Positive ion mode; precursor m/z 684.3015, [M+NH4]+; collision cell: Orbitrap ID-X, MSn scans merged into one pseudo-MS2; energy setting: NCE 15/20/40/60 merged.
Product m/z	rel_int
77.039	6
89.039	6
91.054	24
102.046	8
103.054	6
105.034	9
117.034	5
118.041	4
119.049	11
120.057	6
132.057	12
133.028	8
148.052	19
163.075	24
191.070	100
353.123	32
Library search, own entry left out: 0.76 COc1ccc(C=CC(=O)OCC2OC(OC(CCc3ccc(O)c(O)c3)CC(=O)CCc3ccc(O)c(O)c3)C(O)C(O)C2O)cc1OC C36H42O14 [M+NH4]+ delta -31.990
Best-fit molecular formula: C36H42O12
Fragment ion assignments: 353.123 C17H21O8+; 191.070 C11H11O3+; 163.075 C10H11O2+; 148.052 C9H8O2+; 132.057 C9H8O+; 119.049 C8H7O+; 105.034 C7H5O+; 91.054 C7H7+
Class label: Phenylpropanoids and polyketides > Diarylheptanoids > Linear diarylheptanoids
Best-matching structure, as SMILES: COc1ccc(C=CC(=O)OCC2OC(OC(CCc3ccc(O)cc3)CC(=O)CCc3ccc(O)cc3)C(O)C(O)C2O)cc1OC
